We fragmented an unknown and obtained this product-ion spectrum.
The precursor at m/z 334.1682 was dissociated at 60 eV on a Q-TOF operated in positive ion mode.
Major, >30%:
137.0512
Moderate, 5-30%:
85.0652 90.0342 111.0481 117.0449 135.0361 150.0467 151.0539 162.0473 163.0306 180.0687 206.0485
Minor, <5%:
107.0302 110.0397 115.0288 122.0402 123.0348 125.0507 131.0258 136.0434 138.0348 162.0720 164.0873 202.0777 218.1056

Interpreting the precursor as [M+H]+ gives M = 334.1682 - 1.0073, i.e. 333.1609 Da.
Neutral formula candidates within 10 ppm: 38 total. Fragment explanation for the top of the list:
C17H24N3O2P +0.9 ppm, 92%
C16H20FN5O2 +2.5 ppm, 100%
C11H23N7O3S +7.8 ppm, 79%
C21H20FN3 -9.6 ppm, 85%
m/z 111.0481 cannot arise from C17H24N3O2P, but from C16H20FN5O2 it is readily C6H6FN+.
Going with C16H20FN5O2 here - most fragments fit it, +2.5 ppm off, RDBE 9.
Major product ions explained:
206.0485 C8H5FN5O+, loss of C8H16O
180.0687 C7H7FN5+, loss of C9H14O2
111.0481 C6H6FN+, loss of C10H15N4O2
90.0342 C6H4N+, loss of C10H17FN4O2
85.0652 C5H9O+, loss of C11H12FN5O
Fragment-to-structure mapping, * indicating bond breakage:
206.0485 *C(=O)Nc1ccc(-c2nnnn2*)c(F)c1
180.0687 *Nc1ccc(-c2nnnn2*)c(F)c1
111.0481 *Nc1ccc(*)c(F)c1
85.0652 *C1OCCC1C
Answer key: N-{3-fluoro-4-[1-(propan-2-yl)-1H-1,2,3,4-tetrazol-5-yl]phenyl}-3-methyloxolane-2-carboxamide (C16H20FN5O2); SMILES CC1CCOC1C(=O)Nc1ccc(-c2nnnn2C(C)C)c(F)c1
Heads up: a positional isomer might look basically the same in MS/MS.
